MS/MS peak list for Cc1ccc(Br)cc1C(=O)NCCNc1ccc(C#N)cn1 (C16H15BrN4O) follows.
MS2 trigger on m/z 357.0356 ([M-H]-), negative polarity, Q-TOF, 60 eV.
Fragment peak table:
78.9188 707
91.0300 700
118.0410 999
119.0520 25
